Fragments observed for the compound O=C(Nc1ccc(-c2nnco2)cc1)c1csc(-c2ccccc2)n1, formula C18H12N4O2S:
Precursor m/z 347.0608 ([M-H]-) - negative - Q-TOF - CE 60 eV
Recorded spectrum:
[111.0317,5]
[114.0357,6]
[117.0433,27]
[117.0471,100]
[117.0517,13]
[143.0263,6]
[158.0077,31]
[160.0222,53]
[217.0756,4]
[261.0480,6]
Ion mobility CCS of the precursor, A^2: 188.5
